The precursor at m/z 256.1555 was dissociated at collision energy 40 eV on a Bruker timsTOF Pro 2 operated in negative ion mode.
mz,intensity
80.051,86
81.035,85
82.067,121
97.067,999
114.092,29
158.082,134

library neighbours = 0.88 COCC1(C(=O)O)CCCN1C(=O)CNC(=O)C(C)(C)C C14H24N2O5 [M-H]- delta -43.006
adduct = [M-H]-
formula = C13H23NO4
groups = carboxylic acid; amide; methoxy; pyrrolidine
smiles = COCC1(C(=O)O)CCCN1C(=O)CC(C)(C)C
